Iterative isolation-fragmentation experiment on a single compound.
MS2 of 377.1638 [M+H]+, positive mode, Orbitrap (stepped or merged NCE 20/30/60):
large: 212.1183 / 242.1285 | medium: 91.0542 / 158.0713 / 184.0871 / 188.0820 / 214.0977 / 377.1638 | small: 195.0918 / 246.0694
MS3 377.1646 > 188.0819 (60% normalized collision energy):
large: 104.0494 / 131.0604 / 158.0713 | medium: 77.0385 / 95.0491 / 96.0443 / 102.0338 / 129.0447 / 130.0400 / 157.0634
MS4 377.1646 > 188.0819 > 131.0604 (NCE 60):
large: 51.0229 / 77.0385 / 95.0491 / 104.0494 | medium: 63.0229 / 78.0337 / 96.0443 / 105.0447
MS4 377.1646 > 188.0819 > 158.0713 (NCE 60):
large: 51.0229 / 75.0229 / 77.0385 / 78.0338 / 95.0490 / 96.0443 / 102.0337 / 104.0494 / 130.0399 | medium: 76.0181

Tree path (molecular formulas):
C18H25N4O3S+ -(C8H15NO2S)-> C10H10N3O+ -(C2H3NO)-> C8H7N2+
C18H25N4O3S+ -(C8H15NO2S)-> C10H10N3O+ -(CH2O)-> C9H8N3+
formula	C18H24N4O3S
smiles	CN(C1CCCN(c2nc3c(cc2C#N)COCC3)C1)S(=O)(=O)C1CC1
name	N-(1-{3-cyano-5H,7H,8H-pyrano[4,3-b]pyridin-2-yl}piperidin-3-yl)-N-methylcyclopropanesulfonamide
